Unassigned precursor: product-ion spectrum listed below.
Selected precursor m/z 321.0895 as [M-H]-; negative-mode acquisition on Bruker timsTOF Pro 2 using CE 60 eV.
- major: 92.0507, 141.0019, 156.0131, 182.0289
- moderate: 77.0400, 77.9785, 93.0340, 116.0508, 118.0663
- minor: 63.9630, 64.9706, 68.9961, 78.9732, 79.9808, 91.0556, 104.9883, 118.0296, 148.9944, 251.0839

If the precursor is [M-H]-, then M = 321.0895 + 1.0073 = 322.0968 Da.
Elemental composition C13H17F3N2O2S (+1.5 ppm, RDBE 5), picked from 72 formulas within 10 ppm.
Main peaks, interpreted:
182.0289 C8H8NO2S-, loss of C5H8F3N
156.0131 C6H6NO2S-, loss of C7H10F3N
141.0019 C6H5O2S-, loss of C7H11F3N2
92.0507 C6H6N-, loss of C7H10F3NO2S
77.0400 C6H5-, loss of C7H11F3N2O2S
Portions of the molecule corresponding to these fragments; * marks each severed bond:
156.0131 *NS(=O)(=O)c1ccccc1
141.0019 *S(=O)(=O)c1ccccc1
77.0400 *c1ccccc1
Formula C13H17F3N2O2S - structure CN1CC(NS(=O)(=O)c2ccccc2)CCC1C(F)(F)F.
